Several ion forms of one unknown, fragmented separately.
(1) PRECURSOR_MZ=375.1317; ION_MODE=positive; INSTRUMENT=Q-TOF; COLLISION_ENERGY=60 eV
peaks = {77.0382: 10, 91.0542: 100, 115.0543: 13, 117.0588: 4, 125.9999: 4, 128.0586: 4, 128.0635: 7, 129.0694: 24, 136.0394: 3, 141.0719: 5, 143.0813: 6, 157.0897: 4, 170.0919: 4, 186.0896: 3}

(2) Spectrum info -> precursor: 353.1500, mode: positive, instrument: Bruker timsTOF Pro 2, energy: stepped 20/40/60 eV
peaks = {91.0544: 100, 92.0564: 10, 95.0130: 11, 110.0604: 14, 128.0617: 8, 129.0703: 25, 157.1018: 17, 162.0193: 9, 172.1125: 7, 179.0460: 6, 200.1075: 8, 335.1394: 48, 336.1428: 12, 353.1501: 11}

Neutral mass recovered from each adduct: 352.1425 from 375.1317 as [M+Na]+; 352.1427 from 353.1500 as [M+H]+.
Question: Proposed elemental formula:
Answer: C20H20N2O4
Question: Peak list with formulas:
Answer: from the [M+H]+ precursor, 335.1394 C20H19N2O3+, 157.1018 C12H13+, 129.0703 C10H9+, 110.0604 C6H8NO+, 91.0544 C7H7+
Question: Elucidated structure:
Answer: O=C(c1cc(-c2ccco2)on1)N1CCCC(CO)(c2ccccc2)C1
